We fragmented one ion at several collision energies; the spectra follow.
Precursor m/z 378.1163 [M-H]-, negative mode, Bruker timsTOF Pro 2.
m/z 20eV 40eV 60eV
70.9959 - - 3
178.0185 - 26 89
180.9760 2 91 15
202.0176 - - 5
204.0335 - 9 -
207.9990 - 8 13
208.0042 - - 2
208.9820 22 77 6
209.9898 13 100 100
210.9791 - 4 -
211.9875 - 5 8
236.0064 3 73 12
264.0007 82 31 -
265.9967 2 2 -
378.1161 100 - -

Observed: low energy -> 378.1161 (C17H21ClN5OS-) base peak; high energy -> 209.9898 (C8H5ClN3S-) base peak.
Provide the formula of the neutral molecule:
C17H22ClN5OS
Putative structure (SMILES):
CCN1CCN(C(=O)C(C)Sc2nnc(-c3ccc(Cl)cc3)[nH]2)CC1
